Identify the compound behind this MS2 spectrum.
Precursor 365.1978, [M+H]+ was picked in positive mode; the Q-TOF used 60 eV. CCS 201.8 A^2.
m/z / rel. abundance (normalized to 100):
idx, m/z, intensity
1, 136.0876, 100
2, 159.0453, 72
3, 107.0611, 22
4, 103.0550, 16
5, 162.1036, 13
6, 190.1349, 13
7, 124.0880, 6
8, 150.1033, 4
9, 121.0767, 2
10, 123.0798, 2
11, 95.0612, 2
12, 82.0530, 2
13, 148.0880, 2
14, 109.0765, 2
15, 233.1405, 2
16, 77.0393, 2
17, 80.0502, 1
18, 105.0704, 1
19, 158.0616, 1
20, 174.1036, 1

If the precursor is [M+H]+, then M = 365.1978 - 1.0073 = 364.1905 Da.
50 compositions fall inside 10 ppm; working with C21H24N4O2 (+1.6 ppm; RDBE 12).
Fragment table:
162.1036 C9H12N3+, loss of C12H13NO2
159.0453 C10H7O2+, loss of C11H18N4
136.0876 C7H10N3+, loss of C14H15NO2
107.0611 C6H7N2+, loss of C15H18N2O2
103.0550 C8H7+, loss of C13H18N4O2
Fragments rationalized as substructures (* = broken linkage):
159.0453 *C(=O)c1cc2cc(C)ccc2o1
107.0611 *c1cc(C)nc(C)n1
Match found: C21H24N4O2 / Cc1ccc2oc(C(=O)NC3CCN(c4cc(C)nc(C)n4)CC3)cc2c1
